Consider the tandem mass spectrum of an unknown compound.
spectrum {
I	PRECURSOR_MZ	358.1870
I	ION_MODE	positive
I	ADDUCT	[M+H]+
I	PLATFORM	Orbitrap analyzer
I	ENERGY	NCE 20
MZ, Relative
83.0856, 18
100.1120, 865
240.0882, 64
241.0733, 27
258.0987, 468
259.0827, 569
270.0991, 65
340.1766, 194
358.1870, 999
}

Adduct [M+H]+ -> M = 358.1870 - 1.0073 = 357.1797 Da
How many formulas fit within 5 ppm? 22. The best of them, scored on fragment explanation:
C18H23N5O3 -1.0 ppm, 100%
C10H25ClFN9O2 -1.8 ppm, 100%
C15H32FNO3S2 -2.9 ppm, 100%
Tie-break: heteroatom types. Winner C18H23N5O3 (-1.0 ppm, RDBE 10); runner-up C10H25ClFN9O2 needs more element kinds.
Subformula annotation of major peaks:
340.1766 C18H22N5O2+, loss of water (H2O)
270.0991 C13H12N5O2+, loss of C5H12O
258.0987 C12H12N5O2+, loss of C6H12O
240.0882 C12H10N5O+, loss of C6H14O2
100.1120 C6H14N+, loss of C12H10N4O3
Q: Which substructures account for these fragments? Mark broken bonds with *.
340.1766 *CC(NC(=O)c1nn(-c2c[n+]([O-])ccn2)c2c1CC1CC21)C(C)(C)C
270.0991 *C(*)NC(=O)c1nn(-c2c[n+]([O-])ccn2)c2c1CC1CC21
258.0987 *NC(=O)c1nn(-c2c[n+]([O-])ccn2)c2c1CC1CC21
240.0882 *NC(=O)c1nn(-c2c[n+](*)ccn2)c2c1CC1CC21
What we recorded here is Olorinab, with formula C18H23N5O3 and SMILES CC(C)(C)C(CO)NC(=O)c1nn(-c2c[n+]([O-])ccn2)c2c1CC1CC21.
Exact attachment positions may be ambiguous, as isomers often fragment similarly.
